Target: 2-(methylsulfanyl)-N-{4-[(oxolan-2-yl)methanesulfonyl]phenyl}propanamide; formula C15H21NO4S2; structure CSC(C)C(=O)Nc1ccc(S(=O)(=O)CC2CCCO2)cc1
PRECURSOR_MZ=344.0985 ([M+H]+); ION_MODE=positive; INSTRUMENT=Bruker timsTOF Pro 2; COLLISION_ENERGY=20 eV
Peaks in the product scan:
> 75.026	29% <C3H7S+>
> 140.017	30% <C6H6NOS+>
> 149.027	22% <C5H9O3S+>
> 156.012	15% <C6H6NO2S+>
> 242.031	13% <C10H12NO2S2+>
> 242.085	55% <C11H16NO3S+>
> 258.026	100% <C10H12NO3S2+>
> 260.041	19% <C10H14NO3S2+>
Ion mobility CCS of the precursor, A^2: 184.5
